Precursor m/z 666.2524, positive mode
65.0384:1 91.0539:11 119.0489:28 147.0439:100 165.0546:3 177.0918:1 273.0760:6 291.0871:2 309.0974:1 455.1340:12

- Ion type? [M+NH4]+
- Neutral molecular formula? C35H36O12
- Annotated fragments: 455.1340 C24H23O9+; 273.0760 C15H13O5+; 147.0439 C9H7O2+; 119.0489 C8H7O+; 91.0539 C7H7+
- Report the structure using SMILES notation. CC1CC(OC2OC(COC(=O)C=Cc3ccc(O)cc3)C(OC(=O)C=Cc3ccc(O)cc3)C(O)C2O)Cc2cc(O)cc(O)c21
- Any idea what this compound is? feroxin B
- Instrument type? Orbitrap ID-X
- Collision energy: NCE 15/20/60 merged
